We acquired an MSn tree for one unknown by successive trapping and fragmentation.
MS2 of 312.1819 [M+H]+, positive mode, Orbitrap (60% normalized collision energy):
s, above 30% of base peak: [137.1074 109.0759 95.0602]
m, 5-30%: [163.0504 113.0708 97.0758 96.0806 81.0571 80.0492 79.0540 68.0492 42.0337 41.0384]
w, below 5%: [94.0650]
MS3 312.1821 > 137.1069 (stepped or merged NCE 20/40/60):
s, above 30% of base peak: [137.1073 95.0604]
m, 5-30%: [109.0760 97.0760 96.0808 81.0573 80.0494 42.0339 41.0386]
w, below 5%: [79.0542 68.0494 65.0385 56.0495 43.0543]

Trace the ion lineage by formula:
C17H22N5O+ -(C9H9N3O)-> C8H13N2+
Question: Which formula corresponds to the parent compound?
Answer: C17H21N5O
Question: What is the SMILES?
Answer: CN(Cc1cc(C)nn1CCC)C(=O)c1cn2ccccc2n1
